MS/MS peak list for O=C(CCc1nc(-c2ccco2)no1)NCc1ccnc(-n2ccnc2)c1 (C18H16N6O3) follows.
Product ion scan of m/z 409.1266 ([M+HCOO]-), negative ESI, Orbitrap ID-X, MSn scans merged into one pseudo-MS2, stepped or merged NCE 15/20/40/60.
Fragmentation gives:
strong (>30%): 363.121 [C18H15N6O3-]
medium (5-30%): 41.998 [CNO-] 67.030 [C3H3N2-] 93.046 [C5H5N2-] 98.025 144.057 [C8H6N3-] 228.089
weak (<5%): 44.998
